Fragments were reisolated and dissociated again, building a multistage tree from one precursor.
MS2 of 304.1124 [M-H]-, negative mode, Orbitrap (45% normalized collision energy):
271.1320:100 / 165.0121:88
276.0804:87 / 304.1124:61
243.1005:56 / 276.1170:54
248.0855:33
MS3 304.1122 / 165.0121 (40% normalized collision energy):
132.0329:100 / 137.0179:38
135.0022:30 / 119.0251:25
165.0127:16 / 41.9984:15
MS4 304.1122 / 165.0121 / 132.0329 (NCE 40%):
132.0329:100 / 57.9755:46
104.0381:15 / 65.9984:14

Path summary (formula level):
C15H18N3O2S-, minus C8H13NO gives C7H5N2OS-, minus HS gives C7H4N2O-
Formula: C15H19N3O2S
Smiles: CCC1(CNC(=O)c2cnc3c(c2)NC(=O)CS3)CCC1
